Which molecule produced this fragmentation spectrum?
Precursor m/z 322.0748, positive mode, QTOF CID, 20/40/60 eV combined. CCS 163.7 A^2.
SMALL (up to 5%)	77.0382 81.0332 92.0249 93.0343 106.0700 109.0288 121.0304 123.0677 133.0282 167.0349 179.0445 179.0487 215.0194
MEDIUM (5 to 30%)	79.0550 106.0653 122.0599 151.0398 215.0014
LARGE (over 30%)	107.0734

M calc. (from [M+H]+): 322.0748 - 1.0073 = 321.0675 Da
Taking C15H15NO5S from the 72 candidates at 10 ppm (+1.3 ppm error, RDBE 9).
Working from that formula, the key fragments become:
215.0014 C8H7O5S+, loss of C7H9N
151.0398 C8H7O3+, loss of C7H9NO2S
107.0734 C7H9N+, loss of C8H7O5S
106.0653 C7H8N+, loss of C8H8O5S
79.0550 C6H7+, loss of C9H9NO5S
Annotation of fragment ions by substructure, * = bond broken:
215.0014 *S(=O)(=O)c1ccc(OCC(=O)O)cc1
151.0398 *c1ccc(OCC(=O)O)cc1
107.0734 *Nc1cccc(C)c1
106.0653 *Nc1cccc(C)c1
Matched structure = 2-{4-[(3-methylphenyl)sulfamoyl]phenoxy}acetic acid, C15H15NO5S, Cc1cccc(NS(=O)(=O)c2ccc(OCC(=O)O)cc2)c1
